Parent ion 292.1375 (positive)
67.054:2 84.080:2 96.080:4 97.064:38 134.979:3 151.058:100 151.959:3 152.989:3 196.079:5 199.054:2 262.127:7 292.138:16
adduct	[M+H-H2O]+
candidate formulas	C9H23N7OS2 (+0.8 ppm), C16H23NO3S (+3.0 ppm), C13H22ClF2N3O (-3.7 ppm); 10 CHNOPSFCl formulas within 5 ppm
formula	C16H23NO3S
fragments	262.127 C15H20NOS+; 196.079 C10H14NOS+; 151.058 C9H11S+; 134.979 C6HNOS+
groups	amide; alcohol; thiophene
smiles	O=C(NCC1(O)CCOCC1)C1(c2cccs2)CCCC1
instrument	Orbitrap ID-X
collision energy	30% (normalized)
